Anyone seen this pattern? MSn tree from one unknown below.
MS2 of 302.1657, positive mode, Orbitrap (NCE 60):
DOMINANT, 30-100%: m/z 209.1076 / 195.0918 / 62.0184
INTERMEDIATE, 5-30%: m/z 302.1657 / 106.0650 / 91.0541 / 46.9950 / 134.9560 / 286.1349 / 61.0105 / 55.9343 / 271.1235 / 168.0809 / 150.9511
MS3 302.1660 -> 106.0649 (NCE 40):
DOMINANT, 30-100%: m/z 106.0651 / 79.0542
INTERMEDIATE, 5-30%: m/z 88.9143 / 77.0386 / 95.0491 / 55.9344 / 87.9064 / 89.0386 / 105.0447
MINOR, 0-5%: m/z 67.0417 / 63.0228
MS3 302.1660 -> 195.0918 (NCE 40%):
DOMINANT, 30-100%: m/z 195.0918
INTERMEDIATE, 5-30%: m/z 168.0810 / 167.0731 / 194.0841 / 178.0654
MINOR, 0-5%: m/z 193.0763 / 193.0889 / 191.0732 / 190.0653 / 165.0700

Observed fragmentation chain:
C20H20N3+ -(C7H9N)-> C13H11N2+
Q: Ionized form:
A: [M+H]+
Q: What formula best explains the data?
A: C20H19N3
Q: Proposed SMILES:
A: CC1=CC(=C(c2ccc(N)cc2)c2ccc(N)cc2)C=CC1=N
